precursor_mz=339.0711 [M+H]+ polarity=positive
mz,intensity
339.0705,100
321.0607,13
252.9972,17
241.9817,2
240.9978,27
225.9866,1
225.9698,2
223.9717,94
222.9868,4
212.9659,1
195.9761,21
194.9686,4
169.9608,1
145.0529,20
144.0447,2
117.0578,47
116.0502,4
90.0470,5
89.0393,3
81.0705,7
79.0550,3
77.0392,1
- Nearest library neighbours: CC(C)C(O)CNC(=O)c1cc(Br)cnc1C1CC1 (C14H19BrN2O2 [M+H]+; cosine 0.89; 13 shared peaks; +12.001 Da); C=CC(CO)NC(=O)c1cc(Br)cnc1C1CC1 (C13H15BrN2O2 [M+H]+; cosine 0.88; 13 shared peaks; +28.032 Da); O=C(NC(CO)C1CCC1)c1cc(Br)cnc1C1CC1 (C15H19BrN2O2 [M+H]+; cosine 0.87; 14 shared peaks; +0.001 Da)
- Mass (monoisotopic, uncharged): 338.0630
- Empirical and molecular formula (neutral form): C15H19BrN2O2
- Identify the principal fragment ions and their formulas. 240.9978 C9H10BrN2O+, 223.9717 C9H7BrNO+, 195.9761 C8H7BrN+, 145.0529 C9H7NO+, 117.0578 C8H7N+
- Structural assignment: O=C(NCC1CCCC1O)c1cc(Br)cnc1C1CC1
- Instrument: Bruker timsTOF Pro 2
- Collision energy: 20/40/60 eV combined
- Collision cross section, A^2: 173.6
